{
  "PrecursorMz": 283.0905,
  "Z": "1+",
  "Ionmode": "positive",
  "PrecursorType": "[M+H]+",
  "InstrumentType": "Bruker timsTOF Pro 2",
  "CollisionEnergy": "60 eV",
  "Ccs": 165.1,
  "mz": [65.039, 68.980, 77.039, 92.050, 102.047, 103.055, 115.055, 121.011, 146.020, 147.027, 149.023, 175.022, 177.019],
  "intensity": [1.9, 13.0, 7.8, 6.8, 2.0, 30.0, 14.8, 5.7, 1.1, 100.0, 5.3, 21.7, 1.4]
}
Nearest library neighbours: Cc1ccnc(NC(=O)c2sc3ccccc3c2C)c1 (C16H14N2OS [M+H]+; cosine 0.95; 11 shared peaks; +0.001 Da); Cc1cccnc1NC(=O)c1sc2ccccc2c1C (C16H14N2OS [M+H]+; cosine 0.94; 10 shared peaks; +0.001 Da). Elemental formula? C16H14N2OS. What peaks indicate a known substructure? 77.039 = phenyl. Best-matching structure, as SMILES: Cc1cccc(NC(=O)c2sc3ccccc3c2C)n1.
